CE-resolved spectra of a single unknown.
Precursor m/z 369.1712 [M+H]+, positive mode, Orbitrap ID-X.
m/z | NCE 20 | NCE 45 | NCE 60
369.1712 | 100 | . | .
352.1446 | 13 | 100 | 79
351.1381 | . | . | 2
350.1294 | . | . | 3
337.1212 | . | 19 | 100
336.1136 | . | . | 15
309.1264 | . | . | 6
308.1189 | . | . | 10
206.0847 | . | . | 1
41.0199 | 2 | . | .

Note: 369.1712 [C23H21N4O+] is the top peak at low CE, replaced by 337.1212 [C22H15N3O+] once the energy is high.
Major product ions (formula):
352.1446 C23H18N3O+; 337.1212 C22H15N3O+; 336.1136 C22H14N3O+
Anyone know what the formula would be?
C23H20N4O
Compound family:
Organoheterocyclic compounds > Quinolines and derivatives > Quinoline carboxamides
In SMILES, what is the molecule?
Cc1ccc(Nc2c(C(N)=O)cnc3cc(-c4ccncc4)ccc23)cc1C
Which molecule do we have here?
cFMS Receptor Inhibitor II
